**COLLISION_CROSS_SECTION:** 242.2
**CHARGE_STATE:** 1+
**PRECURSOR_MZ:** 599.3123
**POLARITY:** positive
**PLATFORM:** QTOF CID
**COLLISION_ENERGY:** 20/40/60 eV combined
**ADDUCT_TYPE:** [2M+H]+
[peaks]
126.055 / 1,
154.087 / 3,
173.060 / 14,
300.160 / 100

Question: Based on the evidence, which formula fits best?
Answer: C18H21NO3
Question: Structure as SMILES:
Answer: Cc1cc2occ(C(=O)N3CCC4(CCOC4)C3)c2cc1C
